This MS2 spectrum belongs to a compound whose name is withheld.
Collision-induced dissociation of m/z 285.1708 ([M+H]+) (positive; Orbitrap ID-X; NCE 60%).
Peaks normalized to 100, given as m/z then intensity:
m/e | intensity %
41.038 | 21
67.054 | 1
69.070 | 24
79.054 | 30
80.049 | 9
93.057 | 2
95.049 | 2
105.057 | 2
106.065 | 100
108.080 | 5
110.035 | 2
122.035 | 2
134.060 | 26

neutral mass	284.1637
precursor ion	C16H21N4O+
formula	C16H20N4O
rdbe	9
groups	amide; pyrazole
smiles	CC(C1CC1)n1cc(NC(=O)c2cc[nH]c2C2CC2)cn1
